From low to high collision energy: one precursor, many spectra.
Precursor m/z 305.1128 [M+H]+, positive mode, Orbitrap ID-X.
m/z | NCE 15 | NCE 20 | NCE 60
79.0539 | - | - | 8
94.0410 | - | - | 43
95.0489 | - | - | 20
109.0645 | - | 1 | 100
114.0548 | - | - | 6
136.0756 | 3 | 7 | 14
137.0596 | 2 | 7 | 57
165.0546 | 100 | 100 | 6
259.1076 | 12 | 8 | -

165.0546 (C9H9O3+) is most intense at low collision energy but is overtaken by 109.0645 (C7H9O+) at high collision energy.
formula	C15H16N2O5
smiles	COc1ccc(C(NC(=O)Cc2cc(C)on2)C(=O)O)cc1
